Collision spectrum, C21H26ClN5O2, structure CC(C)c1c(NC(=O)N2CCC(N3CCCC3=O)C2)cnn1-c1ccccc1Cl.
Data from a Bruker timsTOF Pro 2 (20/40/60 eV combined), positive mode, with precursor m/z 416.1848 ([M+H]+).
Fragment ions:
strong (>30%): 155.1189 [C8H15N2O+] 181.0981 262.0749 [C13H13ClN3O+] 416.1858 [C21H27ClN5O2+]
medium (5-30%): 125.0719 [C6H9N2O+] 138.0923 [C8H12NO+] 153.0664 [C7H9N2O2+] 220.0284 [C10H7ClN3O+]
weak (<5%): 86.0605 [C4H8NO+] 95.0861 [C7H11+] 96.0451 [C5H6NO+] 110.0973 [C7H12N+] 126.0924 [C7H12NO+] 127.0876 [C6H11N2O+] 169.0770 219.0694 [C12H12ClN2+]
Ion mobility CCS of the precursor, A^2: 199.8
